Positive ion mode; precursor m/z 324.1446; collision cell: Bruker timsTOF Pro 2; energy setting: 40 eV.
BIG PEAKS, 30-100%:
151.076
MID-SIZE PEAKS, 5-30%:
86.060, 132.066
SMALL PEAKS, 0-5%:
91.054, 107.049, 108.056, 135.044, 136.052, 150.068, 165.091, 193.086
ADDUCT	[M+H]+
NEUTRAL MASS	323.1369
CANDIDATE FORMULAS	C16H21NO6 (+1.3 ppm), C13H22FNO7 (-2.2 ppm), C9H18FN7O5 (+6.1 ppm); 35 CHNOPSFCl formulas within 10 ppm
FORMULA	C16H21NO6
DIAGNOSTIC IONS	107.049 = hydroxybenzyl
SMILES	COc1ccc(CCC(=O)N2CCOCC2C(=O)O)cc1OC
